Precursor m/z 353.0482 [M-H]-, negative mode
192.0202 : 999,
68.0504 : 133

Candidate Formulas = C14H15ClN4O3S (+0.4 ppm), C11H15FN2O8S (+6.1 ppm), C14H15ClF4N2S (-7.3 ppm); 148 CHNOPSFCl formulas within 10 ppm
Formula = C14H15ClN4O3S
Smiles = CCn1nncc1C(=O)N(C)C1CS(=O)(=O)c2ccc(Cl)cc21
Instrument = Bruker timsTOF Pro 2
Collision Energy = 20 eV
Ccs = 172.4
